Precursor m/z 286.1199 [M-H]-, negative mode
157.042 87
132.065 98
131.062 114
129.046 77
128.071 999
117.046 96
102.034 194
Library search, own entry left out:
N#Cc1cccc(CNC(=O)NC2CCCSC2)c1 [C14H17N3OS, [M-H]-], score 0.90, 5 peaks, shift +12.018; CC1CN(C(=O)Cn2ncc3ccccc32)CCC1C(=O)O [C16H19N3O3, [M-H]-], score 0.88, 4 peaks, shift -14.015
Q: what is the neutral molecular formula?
C15H17N3O3
Connectivity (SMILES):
C1CN(C(=O)Cn2cnc3ccccc32)CCC1C(=O)O
MS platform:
Bruker timsTOF Pro 2
Energy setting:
40 eV
Collision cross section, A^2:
178.1
